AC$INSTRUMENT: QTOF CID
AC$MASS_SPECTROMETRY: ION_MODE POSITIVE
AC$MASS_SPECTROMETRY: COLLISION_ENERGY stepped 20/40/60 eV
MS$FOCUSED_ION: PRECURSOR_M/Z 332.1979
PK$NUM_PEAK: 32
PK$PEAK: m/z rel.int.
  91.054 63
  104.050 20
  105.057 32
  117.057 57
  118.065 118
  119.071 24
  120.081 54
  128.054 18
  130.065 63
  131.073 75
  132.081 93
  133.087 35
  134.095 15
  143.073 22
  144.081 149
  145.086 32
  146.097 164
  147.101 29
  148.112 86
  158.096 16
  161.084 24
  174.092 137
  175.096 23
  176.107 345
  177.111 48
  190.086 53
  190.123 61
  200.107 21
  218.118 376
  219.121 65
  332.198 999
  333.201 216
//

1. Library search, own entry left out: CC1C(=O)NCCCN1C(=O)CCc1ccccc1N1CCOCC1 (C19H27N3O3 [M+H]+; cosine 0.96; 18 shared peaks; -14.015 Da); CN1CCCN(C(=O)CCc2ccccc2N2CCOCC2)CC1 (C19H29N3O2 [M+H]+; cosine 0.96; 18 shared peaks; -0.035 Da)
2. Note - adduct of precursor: [M+H]+
3. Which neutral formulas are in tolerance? C17H30ClNO3 (-2.4 ppm), C18H25N3O3 (+3.1 ppm), C13H25F4N3O2 (+7.0 ppm); 24 CHNOPSFCl formulas within 10 ppm
4. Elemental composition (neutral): C18H25N3O3
5. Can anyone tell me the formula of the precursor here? C18H26N3O3+
6. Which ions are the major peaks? 218.118 C13H16NO2+, 176.107 C11H14NO+, 174.092 C11H12NO+, 146.097 C10H12N+, 144.081 C10H10N+
7. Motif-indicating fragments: 91.054 = benzyl/tropylium
8. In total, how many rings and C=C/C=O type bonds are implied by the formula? 8
9. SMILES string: CC1CN(C(=O)CCc2ccccc2N2CCOCC2)CC(=O)N1
